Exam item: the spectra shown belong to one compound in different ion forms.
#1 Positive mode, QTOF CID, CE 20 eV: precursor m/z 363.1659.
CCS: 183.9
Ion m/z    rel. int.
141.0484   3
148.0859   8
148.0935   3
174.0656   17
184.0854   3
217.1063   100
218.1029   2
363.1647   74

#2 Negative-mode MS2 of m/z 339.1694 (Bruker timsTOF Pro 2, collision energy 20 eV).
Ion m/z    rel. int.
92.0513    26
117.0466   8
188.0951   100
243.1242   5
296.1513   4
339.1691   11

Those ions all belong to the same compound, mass 340.1767 from 363.1659 as [M+Na]+, 340.1767 from 339.1694 as [M-H]-.
Identify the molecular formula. C16H20N8O. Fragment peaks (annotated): from the [M+Na]+ precursor, 217.1063 C9H14N4NaO+. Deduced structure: CC(NC(=O)NCCCn1cccn1)c1nnnn1-c1ccccc1. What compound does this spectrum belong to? 1-[1-(1-phenyl-1H-1,2,3,4-tetrazol-5-yl)ethyl]-3-[3-(1H-pyrazol-1-yl)propyl]urea.
